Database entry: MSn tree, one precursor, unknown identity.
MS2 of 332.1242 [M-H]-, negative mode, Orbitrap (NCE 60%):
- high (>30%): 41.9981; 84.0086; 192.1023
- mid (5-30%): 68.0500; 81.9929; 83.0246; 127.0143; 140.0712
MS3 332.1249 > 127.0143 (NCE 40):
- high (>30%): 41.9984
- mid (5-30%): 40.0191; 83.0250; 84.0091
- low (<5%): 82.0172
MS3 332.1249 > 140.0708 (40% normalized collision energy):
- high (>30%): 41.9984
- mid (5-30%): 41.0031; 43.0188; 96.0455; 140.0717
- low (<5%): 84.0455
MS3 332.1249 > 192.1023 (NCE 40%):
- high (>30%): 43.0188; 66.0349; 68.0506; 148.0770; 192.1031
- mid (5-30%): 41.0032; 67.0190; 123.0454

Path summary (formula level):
C16H18N3O5- -(C12H15NO2)-> C4H3N2O3-
C16H18N3O5- -(C9H8N2O3)-> C7H10NO2-
C16H18N3O5- -(C5H4N2O3)-> C11H14NO2-
formula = C16H19N3O5
smiles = O=C(NC1C2CN(C(=O)c3coc(=O)[nH]3)CC21)C1CC2CCC1O2
